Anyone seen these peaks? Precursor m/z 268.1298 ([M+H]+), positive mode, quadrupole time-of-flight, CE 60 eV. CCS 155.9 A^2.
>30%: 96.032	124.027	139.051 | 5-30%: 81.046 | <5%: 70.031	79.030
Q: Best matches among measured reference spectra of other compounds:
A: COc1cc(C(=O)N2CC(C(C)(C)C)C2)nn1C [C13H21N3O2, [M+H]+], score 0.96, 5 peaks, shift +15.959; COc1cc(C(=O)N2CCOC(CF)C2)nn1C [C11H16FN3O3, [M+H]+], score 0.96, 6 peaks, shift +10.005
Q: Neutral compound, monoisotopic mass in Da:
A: 267.1219
Q: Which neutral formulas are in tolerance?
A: C12H17N3O4 (+2.3 ppm), C11H22ClNO4 (-4.5 ppm), C13H18FN3S (+7.4 ppm), C12H17F4NO (-7.9 ppm), C12H18ClN5 (-9.5 ppm); 16 CHNOPSFCl formulas within 10 ppm
Q: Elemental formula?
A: C12H17N3O4
Q: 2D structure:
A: COc1cc(C(=O)N2CCCC(C(=O)O)C2)nn1C
